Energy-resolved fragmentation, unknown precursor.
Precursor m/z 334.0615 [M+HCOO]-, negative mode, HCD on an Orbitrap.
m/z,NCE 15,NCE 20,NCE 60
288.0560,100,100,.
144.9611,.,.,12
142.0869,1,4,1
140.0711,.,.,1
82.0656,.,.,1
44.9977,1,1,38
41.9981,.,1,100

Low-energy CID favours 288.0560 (C13H16Cl2NO2-), whereas high-energy CID favours 41.9981 (CNO-).
Fragments: 288.0560 C13H16Cl2NO2-; 144.9611 C6H3Cl2-; 41.9981 CNO-
Formula: C13H17Cl2NO2
Smiles: c1(C(=O)NC(CO)CC(C)C)cc(Cl)cc(Cl)c1
